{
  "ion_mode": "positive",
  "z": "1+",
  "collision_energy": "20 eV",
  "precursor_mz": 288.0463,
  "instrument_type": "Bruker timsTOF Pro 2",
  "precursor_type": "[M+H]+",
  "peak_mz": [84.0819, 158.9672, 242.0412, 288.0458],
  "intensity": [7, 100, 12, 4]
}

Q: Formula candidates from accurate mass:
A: C13H9F4NS (-0.6 ppm), C12H12Cl2FN3 (-0.7 ppm), C12H14ClNO3S (+2.5 ppm), C10H11ClFN5S (-6.1 ppm), C9H12ClF2NO5 (+6.3 ppm); 47 CHNOPSFCl formulas within 10 ppm
Q: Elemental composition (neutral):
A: C12H14ClNO3S
Q: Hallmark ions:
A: 84.0819 = tetrahydropyridinium (piperidine type)
Q: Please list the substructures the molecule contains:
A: carboxylic acid, amide, piperidine, thiophene, aryl chloride
Q: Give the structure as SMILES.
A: O=C(O)C1CCCCN1C(=O)c1scc(C)c1Cl
